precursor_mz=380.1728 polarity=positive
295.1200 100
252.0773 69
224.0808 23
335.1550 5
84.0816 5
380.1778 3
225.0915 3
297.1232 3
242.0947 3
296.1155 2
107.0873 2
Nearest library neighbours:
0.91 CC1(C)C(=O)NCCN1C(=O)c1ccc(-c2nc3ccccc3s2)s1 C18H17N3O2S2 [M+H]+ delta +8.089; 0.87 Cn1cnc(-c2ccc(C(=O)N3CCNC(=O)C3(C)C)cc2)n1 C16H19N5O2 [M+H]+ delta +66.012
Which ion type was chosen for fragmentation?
[M+H]+
Neutral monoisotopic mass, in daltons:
379.1644
Proposed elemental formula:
C20H21N5O3
Notes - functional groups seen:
amide, lactam, benzene ring, pyridine, piperazine, imidazole
Give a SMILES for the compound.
CCC1C(=O)NCCN1C(=O)c1cccc(-c2cnc3[nH]c(=O)n(C)c3c2)c1
MS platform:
Bruker timsTOF Pro 2
Which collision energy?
40 eV
CCS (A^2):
217.2
